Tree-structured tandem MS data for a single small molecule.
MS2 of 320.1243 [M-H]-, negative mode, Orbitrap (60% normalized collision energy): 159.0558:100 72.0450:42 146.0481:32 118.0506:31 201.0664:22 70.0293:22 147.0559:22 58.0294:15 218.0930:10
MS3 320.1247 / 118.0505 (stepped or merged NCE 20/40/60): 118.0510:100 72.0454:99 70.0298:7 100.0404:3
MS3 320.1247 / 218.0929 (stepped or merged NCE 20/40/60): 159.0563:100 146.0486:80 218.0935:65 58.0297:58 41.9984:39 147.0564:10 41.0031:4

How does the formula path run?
C15H18N3O5-, minus C11H10N2O2 gives C4H8NO3-
C15H18N3O5-, minus C4H6O3 gives C11H12N3O2-
Molecular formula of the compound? C15H19N3O5
Output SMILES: CC(O)(CNC(=O)CCCc1ccc2[nH]c(=O)[nH]c2c1)C(=O)O
